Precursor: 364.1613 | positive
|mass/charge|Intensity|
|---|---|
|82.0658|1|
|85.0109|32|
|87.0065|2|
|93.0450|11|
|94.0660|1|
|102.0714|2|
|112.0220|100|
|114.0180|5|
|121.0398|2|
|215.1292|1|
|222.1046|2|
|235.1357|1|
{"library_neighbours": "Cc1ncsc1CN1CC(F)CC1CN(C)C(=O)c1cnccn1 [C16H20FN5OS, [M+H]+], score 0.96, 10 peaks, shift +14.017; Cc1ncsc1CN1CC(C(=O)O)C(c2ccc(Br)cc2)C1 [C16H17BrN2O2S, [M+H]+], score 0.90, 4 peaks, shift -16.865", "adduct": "[M+H]+", "neutral_mass": "363.1529", "candidate_formulas": "C10H22N9O4P (+2.2 ppm), C17H22FN5OS (+3.1 ppm), C12H22F5N5S (+6.7 ppm); 69 CHNOPSFCl formulas within 10 ppm", "formula": "C17H22FN5OS", "fragments": "112.0220 C5H6NS+; 93.0450 C5H5N2+", "groups": "amide; tertiary amine; pyrrolidine; thiazole", "smiles": "Cc1cnc(C(=O)N(C)CC2CC(F)CN2Cc2scnc2C)cn1", "instrument": "Bruker timsTOF Pro 2", "collision_energy": "60 eV", "ccs": "182.5"}
